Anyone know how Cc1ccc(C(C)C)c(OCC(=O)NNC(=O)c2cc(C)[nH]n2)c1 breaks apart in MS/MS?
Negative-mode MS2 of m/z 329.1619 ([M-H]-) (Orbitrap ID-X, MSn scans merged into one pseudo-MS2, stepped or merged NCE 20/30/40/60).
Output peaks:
40.0191|0.15 (C2H2N-)
41.0031|0.02 (C2HO-)
41.9984|0.09 (CNO-)
65.0144|0.04 (C3HN2-)
81.0457|0.30 (C4H5N2-)
82.0296|0.03
105.0459|0.07
106.0411|0.02 (C5H4N3-)
122.0361|0.04 (C5H4N3O-)
123.0563|0.56
138.0545|0.03 (C5H6N4O-)
139.0624|0.10 (C5H7N4O-)
149.0971|1.00 (C10H13O-)
179.0571|0.20 (C7H7N4O2-)
329.1612|0.70 (C17H21N4O3-)
